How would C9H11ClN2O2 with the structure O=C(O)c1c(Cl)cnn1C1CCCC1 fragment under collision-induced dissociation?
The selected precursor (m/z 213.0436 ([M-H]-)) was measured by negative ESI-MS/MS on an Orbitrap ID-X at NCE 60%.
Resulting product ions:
	41.998|2
	65.014|4 C3HN2-
	72.972|34
	73.980|13
	100.991|100 C3H2ClN2-
